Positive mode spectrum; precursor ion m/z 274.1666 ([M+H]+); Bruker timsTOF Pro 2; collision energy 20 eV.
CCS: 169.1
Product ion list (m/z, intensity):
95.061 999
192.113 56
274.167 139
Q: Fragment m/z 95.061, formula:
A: C5H7N2+
Q: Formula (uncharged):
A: C14H19N5O
Q: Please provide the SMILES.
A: Cn1cncc1CN1CCC(c2nc(C3CC3)no2)C1
